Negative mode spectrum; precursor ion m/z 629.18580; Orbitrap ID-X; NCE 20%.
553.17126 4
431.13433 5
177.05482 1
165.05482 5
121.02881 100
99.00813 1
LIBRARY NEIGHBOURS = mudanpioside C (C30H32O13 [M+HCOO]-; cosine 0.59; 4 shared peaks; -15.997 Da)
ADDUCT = [M+HCOO]-
NEUTRAL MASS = 584.1894
FORMULA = C30H32O12
NP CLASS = Terpenoids / Monoterpenoids / Pinane monoterpenoids
SMILES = CC12CC3(O)OC(O1)C1(COC(=O)c4ccccc4)C3CC21OC1OC(COC(=O)c2ccccc2)C(O)C(O)C1O
NAME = Benzoylpaeoniflorin
